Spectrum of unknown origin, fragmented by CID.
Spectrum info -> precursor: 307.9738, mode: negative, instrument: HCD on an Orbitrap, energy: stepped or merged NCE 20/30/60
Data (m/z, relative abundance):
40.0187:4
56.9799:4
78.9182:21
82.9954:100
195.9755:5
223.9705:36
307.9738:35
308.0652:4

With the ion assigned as [M-H]-, the free molecule has mass 307.9738 + 1.0073 = 308.9811.
Elemental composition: C13H12BrNOS, -4.0 ppm, RDBE 8.
Interpreting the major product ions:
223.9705 C9H7BrNO-, loss of C4H4S
195.9755 C8H7BrN-, loss of C5H4OS
82.9954 C4H3S-, loss of C9H8BrNO
78.9182 Br-, loss of C13H11NOS; bromide
40.0187 C2H2N-, loss of C11H9BrOS
Here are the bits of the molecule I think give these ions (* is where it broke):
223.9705 *C(=O)NC(C)c1ccc(Br)cc1
195.9755 *NC(C)c1ccc(Br)cc1
82.9954 *c1cccs1
Output: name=N-[1-(4-bromophenyl)ethyl]thiophene-2-carboxamide; formula=C13H12BrNOS; smiles=CC(NC(=O)c1cccs1)c1ccc(Br)cc1
